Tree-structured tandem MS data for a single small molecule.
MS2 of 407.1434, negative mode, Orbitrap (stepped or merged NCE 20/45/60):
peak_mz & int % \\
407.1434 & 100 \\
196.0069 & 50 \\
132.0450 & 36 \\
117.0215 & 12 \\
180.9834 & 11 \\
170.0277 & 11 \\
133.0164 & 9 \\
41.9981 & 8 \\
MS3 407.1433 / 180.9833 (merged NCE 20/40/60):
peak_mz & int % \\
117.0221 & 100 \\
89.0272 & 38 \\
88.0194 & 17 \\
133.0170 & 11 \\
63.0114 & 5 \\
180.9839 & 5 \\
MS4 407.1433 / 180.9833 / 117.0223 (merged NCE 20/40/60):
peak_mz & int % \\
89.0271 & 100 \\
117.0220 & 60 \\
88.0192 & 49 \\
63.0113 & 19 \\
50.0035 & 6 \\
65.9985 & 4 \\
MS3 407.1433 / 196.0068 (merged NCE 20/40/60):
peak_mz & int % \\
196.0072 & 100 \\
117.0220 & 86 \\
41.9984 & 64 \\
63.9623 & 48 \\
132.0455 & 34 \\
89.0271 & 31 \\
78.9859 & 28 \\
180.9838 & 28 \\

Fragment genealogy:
C23H23N2O3S-, minus C16H20N gives C7H3NO3S-, minus O2S gives C7H3NO-
C23H23N2O3S-, minus C15H17N gives C8H6NO3S-
What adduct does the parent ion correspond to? [M-H]-. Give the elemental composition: C23H24N2O3S. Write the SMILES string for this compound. c1ccc(S(C)(=O)=O)cc1NC(=O)N1CCC(c2cccc3ccccc23)CC1.
